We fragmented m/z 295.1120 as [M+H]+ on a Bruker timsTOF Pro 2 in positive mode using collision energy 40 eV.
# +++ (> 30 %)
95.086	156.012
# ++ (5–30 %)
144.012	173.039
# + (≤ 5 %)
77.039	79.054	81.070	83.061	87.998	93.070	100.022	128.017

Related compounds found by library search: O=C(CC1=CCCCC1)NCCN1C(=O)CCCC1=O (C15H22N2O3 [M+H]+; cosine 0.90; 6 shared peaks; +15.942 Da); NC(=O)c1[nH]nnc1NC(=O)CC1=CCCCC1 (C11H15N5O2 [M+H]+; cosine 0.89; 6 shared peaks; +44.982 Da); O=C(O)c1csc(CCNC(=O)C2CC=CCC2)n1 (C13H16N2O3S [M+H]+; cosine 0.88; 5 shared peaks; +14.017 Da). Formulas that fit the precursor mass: C14H18N2O3S (+3.1 ppm), C13H20ClFO4 (+4.4 ppm), C17H14F4 (+5.3 ppm); 38 CHNOPSFCl formulas within 10 ppm. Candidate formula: C14H18N2O3S. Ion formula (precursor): C14H19N2O3S+. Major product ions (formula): 156.012 C6H6NO2S+; 144.012 C5H6NO2S+; 128.017 C5H6NOS+; 95.086 C7H11+; 93.070 C7H9+. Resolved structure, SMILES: Cc1nc(CNC(=O)CC2=CCCCC2)sc1C(=O)O.
